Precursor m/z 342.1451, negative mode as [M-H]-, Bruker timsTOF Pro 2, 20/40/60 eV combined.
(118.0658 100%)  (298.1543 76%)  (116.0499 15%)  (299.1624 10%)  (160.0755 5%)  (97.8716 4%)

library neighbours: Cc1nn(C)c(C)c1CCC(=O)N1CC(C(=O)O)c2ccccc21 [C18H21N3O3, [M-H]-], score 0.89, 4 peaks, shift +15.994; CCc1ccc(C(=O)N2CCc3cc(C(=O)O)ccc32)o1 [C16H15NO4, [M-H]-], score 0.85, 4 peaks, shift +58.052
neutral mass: 343.1532
formula: C18H21N3O4
neutral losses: CO2 (carbon dioxide) to 298.1543
rdbe: 10
groups: carboxylic acid; amide; benzene ring
smiles: CCCc1noc(CCCC(=O)N2CC(C(=O)O)c3ccccc32)n1
